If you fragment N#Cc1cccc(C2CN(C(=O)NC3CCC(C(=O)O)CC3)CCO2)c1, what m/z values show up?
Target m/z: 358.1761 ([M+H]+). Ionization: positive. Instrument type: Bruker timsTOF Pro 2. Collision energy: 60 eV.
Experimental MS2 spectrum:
over 30% | 79.0545 [C6H7+] / 81.0703 [C6H9+] / 103.0546 [C8H7+] / 116.0498 [C8H6N+] / 127.0545 [C10H7+] / 128.0500 [C9H6N+] / 130.0658 [C9H8N+] / 143.0601 [C9H7N2+] / 144.0658 [C6H10NO3+] / 145.0764 [C9H9N2+]
5 to 30% | 77.0389 [C6H5+] / 155.0615 [C10H7N2+]
